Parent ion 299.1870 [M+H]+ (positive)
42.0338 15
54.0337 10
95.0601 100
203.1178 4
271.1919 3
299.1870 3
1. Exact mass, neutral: 298.1794
2. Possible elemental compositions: C17H22N4O (+1.2 ppm), C13H27FO6 (+1.9 ppm), C9H26N6O3S (+3.4 ppm), C16H27ClN2O (-4.9 ppm); 8 CHNOPSFCl formulas within 5 ppm
3. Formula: C17H22N4O
4. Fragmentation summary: 95.0601 C5H7N2+, 54.0337 C3H4N+, 42.0338 C2H4N+
5. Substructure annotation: lactam, tertiary amine, benzene ring, pyrazole
6. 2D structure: Cn1cc(CN2CCCNC(=O)C2Cc2ccccc2)cn1
7. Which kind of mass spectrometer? Orbitrap ID-X, MSn scans merged into one pseudo-MS2
8. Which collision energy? merged NCE 15/20/40/60
